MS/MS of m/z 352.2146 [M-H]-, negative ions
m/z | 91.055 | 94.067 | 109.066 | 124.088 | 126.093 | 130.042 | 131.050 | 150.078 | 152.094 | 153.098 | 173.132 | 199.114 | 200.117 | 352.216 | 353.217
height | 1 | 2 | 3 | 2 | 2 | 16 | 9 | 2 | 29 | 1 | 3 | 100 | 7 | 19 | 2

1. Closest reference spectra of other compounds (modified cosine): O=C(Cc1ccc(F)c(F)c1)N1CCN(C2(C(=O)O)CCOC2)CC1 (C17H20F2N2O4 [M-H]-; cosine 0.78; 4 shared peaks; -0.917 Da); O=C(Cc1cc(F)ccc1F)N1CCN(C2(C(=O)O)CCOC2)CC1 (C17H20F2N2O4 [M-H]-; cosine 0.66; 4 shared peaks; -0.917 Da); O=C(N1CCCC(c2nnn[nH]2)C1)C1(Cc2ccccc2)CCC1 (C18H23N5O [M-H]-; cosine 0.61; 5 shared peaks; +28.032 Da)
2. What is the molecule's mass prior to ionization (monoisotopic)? 353.2216
3. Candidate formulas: C20H27N5O (+0.9 ppm), C12H31N7O3S (+2.7 ppm), C17H37ClNO2P (-9.0 ppm); 23 CHNOPSFCl formulas within 10 ppm
4. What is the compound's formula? C20H27N5O
5. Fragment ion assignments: 199.114 C14H15O-, 152.094 C6H10N5-, 131.050 C9H7O-, 109.066 C7H9O-
6. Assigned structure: Cc1ccccc1C(C(=O)N1CCC(c2nn[nH]n2)CC1)C1CCCC1
7. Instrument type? Bruker timsTOF Pro 2
8. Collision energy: 40 eV
9. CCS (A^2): 196.8
